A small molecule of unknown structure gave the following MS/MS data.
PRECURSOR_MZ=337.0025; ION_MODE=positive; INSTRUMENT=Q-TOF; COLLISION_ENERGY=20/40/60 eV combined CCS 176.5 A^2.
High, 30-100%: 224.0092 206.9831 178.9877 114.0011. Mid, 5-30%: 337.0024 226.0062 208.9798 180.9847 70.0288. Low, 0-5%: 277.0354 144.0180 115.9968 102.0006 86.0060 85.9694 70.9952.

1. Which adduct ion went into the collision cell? [M+H]+
2. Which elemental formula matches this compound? C12H8ClF3N2O2S
3. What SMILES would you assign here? O=C(NCc1csc(=O)[nH]1)c1cc(Cl)cc(C(F)(F)F)c1
